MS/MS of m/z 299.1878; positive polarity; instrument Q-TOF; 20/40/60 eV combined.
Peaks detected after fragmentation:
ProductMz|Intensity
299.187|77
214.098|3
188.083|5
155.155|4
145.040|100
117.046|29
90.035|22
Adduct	[M+H]+
Formula	C17H22N4O
Smiles	O=C(c1cccc2cn[nH]c12)N1CCN(C2CCCC2)CC1
